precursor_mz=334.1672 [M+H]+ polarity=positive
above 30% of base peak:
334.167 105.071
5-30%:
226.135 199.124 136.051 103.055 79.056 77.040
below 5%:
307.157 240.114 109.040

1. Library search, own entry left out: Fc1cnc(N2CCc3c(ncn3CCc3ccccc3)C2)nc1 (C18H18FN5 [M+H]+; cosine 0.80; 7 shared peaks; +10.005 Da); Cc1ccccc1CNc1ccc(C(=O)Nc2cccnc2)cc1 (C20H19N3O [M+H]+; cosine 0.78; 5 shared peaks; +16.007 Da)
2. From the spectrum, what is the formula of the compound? C19H19N5O
3. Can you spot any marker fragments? 77.040 = phenyl
4. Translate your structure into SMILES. c1(C(=O)N2CCc3c(ncn3CCc3ccccc3)C2)ccnnc1
5. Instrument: Bruker timsTOF Pro 2
6. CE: stepped 20/40/60 eV
7. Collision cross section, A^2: 182.5
